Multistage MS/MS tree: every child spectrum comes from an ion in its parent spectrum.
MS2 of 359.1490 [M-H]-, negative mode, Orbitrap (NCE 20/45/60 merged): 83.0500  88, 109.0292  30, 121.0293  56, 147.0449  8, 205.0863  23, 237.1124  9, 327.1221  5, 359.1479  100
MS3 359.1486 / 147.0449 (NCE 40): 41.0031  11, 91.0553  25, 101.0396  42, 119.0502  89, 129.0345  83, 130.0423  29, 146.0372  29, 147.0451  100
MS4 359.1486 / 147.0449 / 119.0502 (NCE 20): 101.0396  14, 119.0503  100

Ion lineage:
C20H23O6-, minus C11H16O4 gives C9H7O2-, minus CO gives C8H7O-
Formula: C20H24O6
Smiles: c1(O)ccc(CC(CCC(=O)CCc2ccc(O)c(O)c2)OC)cc1O
